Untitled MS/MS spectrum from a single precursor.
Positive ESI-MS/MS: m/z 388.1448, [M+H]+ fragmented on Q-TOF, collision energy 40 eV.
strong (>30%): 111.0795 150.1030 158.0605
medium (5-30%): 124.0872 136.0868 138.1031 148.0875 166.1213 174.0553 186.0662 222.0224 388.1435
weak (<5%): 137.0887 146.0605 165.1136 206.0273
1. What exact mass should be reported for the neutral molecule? 387.1365
2. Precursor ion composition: C18H22N5O3S+
3. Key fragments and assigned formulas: 222.0224 C10H8NO3S+; 165.1136 C8H13N4+; 158.0605 C10H8NO+; 150.1030 C8H12N3+; 148.0875 C8H10N3+; 138.1031 C7H12N3+; 136.0868 C7H10N3+; 124.0872 C6H10N3+
4. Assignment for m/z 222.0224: C10H8NO3S+
5. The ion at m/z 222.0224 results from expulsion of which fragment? C8H14N4
6. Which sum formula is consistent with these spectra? C18H21N5O3S
7. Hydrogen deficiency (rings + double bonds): 11
8. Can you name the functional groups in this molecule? sulfonamide; benzene ring
9. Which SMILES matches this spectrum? CCc1nc2n(n1)CC(NS(=O)(=O)c1ccc(-c3coc(C)n3)cc1)CC2
